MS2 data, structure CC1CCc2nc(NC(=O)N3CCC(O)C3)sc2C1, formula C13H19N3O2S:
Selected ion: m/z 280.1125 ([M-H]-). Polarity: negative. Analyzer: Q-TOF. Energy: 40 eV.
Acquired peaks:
m=167.0649 i=1.000 <C8H11N2S->; m=140.0534 i=0.103 <C7H10NS->; m=165.0467 i=0.045; m=280.1112 i=0.039 <C13H18N3O2S->
